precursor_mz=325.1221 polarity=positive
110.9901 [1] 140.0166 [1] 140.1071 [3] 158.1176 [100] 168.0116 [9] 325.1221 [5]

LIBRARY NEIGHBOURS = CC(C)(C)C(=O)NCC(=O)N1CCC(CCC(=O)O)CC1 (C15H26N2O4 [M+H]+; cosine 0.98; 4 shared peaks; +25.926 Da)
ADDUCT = [M+H]+
FORMULA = C15H20N2O4S
GROUPS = carboxylic acid; amide; piperidine; thiophene
SMILES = O=C(O)CCC1CCCN(C(=O)CNC(=O)c2cccs2)C1
INSTRUMENT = Orbitrap ID-X
COLLISION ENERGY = NCE 15
